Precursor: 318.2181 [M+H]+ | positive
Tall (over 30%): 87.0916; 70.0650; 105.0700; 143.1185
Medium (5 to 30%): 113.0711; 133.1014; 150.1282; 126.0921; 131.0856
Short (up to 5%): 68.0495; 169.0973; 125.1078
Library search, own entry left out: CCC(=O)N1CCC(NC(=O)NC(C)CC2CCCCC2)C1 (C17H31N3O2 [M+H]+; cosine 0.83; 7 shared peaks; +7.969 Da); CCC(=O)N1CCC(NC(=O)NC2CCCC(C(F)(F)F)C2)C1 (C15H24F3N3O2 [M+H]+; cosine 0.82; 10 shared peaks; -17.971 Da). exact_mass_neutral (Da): 317.2103. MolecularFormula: C18H27N3O2. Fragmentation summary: 143.1185 C7H15N2O+; 113.0711 C5H9N2O+; 105.0700 C8H9+; 87.0916 C4H11N2+; 70.0650 C4H8N+. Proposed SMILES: CCC(=O)N1CCC(NC(=O)NCCCc2ccccc2C)C1. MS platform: Bruker timsTOF Pro 2. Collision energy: 40 eV. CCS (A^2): 174.3.
